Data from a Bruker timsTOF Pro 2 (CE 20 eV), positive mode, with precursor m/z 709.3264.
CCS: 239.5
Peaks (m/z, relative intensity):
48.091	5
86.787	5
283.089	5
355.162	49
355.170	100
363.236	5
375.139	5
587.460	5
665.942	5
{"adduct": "[2M+H]+", "formula": "C18H19FN6O"}
